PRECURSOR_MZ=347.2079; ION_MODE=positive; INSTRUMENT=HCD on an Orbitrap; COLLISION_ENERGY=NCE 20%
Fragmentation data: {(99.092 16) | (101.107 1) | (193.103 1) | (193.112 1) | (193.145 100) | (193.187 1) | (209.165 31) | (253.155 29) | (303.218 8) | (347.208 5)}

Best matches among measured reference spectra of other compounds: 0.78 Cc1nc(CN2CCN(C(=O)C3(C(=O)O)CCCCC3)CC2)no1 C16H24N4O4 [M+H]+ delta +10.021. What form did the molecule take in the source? [M+H]+. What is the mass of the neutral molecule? 346.2005. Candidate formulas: C18H26N4O3 (+0.4 ppm), C18H34O2S2 (+1.7 ppm), C15H30ClF3N2O (+2.2 ppm), C17H31ClN2O3 (-4.9 ppm); 17 CHNOPSFCl formulas within 5 ppm. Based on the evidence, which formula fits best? C18H26N4O3. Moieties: carboxylic acid; amide; tertiary amine; piperazine. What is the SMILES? n1ccncc1CCN1CCN(C(=O)C(C(=O)O)C2CCCC2)CC1.
